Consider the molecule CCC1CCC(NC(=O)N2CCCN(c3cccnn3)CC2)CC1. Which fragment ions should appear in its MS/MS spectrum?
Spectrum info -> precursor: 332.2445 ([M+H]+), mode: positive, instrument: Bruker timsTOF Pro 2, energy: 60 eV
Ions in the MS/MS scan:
| peak_mz | Height | Annotation |
| ---: | ---: | ---: |
| 81.0453 | 11 | C4H5N2+ |
| 95.0611 | 6 | C5H7N2+ |
| 96.0563 | 11 | C4H6N3+ |
| 107.0607 | 4 | C6H7N2+ |
| 108.0562 | 100 | C5H6N3+ |
| 120.0566 | 10 | C6H6N3+ |
| 122.0719 | 28 | C6H8N3+ |
| 134.0722 | 26 | C7H8N3+ |
| 136.0880 | 80 | C7H10N3+ |
| 162.1040 | 12 | C9H12N3+ |
| 179.1309 | 2 | C9H15N4+ |
| 205.1092 | 7 | C10H13N4O+ |
